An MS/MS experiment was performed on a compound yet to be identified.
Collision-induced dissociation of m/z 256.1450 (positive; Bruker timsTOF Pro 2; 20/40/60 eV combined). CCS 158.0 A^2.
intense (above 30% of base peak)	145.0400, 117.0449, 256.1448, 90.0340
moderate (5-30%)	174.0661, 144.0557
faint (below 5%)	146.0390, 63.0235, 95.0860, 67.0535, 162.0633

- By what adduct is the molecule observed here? [M+H-H2O]+
- What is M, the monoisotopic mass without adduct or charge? 273.1477
- Which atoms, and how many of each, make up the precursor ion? C15H18N3O+
- Mass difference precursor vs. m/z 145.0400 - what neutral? C7H13N
- Suggest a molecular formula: C15H19N3O2
- SMILES: O=C(NCC(CO)C1CCC1)c1cc2cccn2cn1
